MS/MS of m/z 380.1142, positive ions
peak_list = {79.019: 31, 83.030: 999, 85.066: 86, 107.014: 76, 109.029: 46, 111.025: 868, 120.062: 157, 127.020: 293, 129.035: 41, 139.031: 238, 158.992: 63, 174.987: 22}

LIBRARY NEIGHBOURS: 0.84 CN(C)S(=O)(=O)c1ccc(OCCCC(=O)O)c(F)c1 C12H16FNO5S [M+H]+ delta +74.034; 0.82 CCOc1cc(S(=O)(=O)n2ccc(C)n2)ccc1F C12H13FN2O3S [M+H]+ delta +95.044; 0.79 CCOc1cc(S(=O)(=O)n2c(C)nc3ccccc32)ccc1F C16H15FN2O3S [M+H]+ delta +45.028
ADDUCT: [M+H]+
FORMULA: C16H20F3NO4S
FRAGMENTS: 120.062 C5H8F2N+; 85.066 C5H9O+; 83.030 C5H4F+
SMILES: O=S(=O)(c1ccc(OC2CCOCC2)c(F)c1)N(CC(F)F)C1CC1
INSTRUMENT: Bruker timsTOF Pro 2
COLLISION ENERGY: 60 eV
CCS: 184.2
